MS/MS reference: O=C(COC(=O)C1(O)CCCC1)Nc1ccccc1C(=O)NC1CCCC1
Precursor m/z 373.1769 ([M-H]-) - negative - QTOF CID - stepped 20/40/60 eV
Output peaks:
mz,intensity,formula
75.0097,6,C2H3O3-
81.0352,6,C5H5O-
83.0511,24,C5H7O-
92.0514,10,C6H6N-
111.0452,3,C6H7O2-
129.0561,100,C6H9O3-
136.0406,5,
142.0873,4,C7H12NO2-
145.0410,6,C8H5N2O-
203.1195,25,C12H15N2O-
204.1045,4,C12H14NO2-
229.0990,5,C13H13N2O2-
261.1253,30,C14H17N2O3-
297.1615,30,C18H21N2O2-
315.1715,4,C18H23N2O3-
373.1772,51,C20H25N2O5-
CCS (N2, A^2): 196.5
